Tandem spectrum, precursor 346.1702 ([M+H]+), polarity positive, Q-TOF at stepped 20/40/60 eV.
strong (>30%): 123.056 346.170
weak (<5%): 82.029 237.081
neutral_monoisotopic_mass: 345.1623. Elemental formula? C17H23N5OS. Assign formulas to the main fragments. 123.056 C6H7N2O+. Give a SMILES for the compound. Cc1nn(C)cc1C(=O)N(Cc1nccs1)C1CC12CCNCC2.
